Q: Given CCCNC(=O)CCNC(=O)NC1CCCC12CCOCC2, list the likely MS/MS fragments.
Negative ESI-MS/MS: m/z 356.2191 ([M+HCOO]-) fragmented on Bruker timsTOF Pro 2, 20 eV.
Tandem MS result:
idx mass/charge int label
1 112.0762 0.07 C6H10NO-
2 129.1031 0.17 C6H13N2O-
3 197.1293 0.64 C10H17N2O2-
4 310.2129 1.00 C16H28N3O3-
5 356.2180 0.39
